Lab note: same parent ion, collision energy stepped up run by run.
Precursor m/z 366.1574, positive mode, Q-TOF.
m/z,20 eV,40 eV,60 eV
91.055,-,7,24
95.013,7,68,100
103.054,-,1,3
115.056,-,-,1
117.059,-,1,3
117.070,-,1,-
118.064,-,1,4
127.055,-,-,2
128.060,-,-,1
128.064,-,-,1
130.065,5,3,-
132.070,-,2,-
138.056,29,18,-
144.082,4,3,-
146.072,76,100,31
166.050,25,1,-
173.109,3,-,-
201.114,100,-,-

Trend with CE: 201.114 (C11H13N4+) dominant early, 95.013 (C5H3O2+) dominant late.
What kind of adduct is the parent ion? [M+H]+. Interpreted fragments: 201.114 C11H13N4+; 166.050 C8H8NO3+; 146.072 C8H8N3+; 138.056 C7H8NO2+; 95.013 C5H3O2+. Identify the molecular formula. C19H19N5O3. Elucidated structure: CC(NC(=O)c1ccoc1)C(=O)N1CC(n2cc(-c3ccccc3)nn2)C1. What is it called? N-{1-oxo-1-[3-(4-phenyl-1H-1,2,3-triazol-1-yl)azetidin-1-yl]propan-2-yl}furan-3-carboxamide.
